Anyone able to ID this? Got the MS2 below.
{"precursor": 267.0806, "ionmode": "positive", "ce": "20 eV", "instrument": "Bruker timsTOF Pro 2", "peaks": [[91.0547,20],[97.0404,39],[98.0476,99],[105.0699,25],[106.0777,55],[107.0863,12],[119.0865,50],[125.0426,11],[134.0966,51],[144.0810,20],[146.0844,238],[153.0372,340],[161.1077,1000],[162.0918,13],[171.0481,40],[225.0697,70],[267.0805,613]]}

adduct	[M+H]+
neutral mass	266.0725
precursor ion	C12H15N2O3S+
fragments	225.0697 C10H13N2O2S+, 153.0372 C8H9OS+, 98.0476 C4H6N2O+
formula	C12H14N2O3S
groups	benzene ring
name	3-[(3,4-dimethylbenzenesulfonyl)methyl]-5-methyl-1,2,4-oxadiazole
smiles	Cc1nc(CS(=O)(=O)c2ccc(C)c(C)c2)no1
